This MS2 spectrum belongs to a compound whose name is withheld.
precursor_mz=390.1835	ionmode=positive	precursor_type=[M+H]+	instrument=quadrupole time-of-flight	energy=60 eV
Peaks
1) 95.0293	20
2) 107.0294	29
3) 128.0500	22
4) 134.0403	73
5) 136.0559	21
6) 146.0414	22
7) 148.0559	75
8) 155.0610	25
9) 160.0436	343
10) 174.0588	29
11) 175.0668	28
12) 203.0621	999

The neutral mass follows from [M+H]+ as 390.1835 - 1.0073 = 389.1762 Da.
Elemental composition C20H24FN3O4 (+2.9 ppm, RDBE 10), picked from 93 formulas within 10 ppm.
The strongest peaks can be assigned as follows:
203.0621 C11H8FN2O+, loss of C9H17NO3
160.0436 C9H5FN2+, loss of C11H20NO4
Bond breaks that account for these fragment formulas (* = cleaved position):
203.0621 *C(=O)c1cc(C)n(-c2cccc(F)c2)n1
160.0436 *c1cc(*)n(-c2cccc(F)c2)n1
Identity: ethyl 2-{[1-(3-fluorophenyl)-5-methyl-1H-pyrazol-3-yl]formamido}-2-(oxan-4-yl)acetate, C20H24FN3O4, structure CCOC(=O)C(NC(=O)c1cc(C)n(-c2cccc(F)c2)n1)C1CCOCC1.
